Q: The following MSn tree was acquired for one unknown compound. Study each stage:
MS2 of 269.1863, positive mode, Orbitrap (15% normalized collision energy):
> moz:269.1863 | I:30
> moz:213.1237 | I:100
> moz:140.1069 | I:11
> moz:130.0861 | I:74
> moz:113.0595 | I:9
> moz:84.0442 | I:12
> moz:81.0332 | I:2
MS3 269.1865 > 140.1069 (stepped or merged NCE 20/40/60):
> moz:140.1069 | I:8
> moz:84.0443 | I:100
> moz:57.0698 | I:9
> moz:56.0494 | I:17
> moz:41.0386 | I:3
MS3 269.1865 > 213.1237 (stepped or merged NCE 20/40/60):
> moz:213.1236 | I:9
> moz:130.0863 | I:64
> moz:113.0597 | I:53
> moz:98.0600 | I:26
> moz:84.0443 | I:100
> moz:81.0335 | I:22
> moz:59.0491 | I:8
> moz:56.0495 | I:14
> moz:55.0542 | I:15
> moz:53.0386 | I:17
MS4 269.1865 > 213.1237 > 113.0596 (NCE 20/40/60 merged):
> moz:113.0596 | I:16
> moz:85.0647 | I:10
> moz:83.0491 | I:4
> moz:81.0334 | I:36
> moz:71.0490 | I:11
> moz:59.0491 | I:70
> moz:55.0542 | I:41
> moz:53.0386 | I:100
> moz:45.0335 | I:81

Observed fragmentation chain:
C14H25N2O3+ -(C6H11NO2)-> C8H14NO+
C14H25N2O3+ -(C4H8)-> C10H17N2O3+ -(C4H8N2O)-> C6H9O2+
The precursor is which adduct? [M+H]+
Identify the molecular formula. C14H24N2O3
Output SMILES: COCC1(C(=O)NC2CC(=O)N(C(C)(C)C)C2)CC1
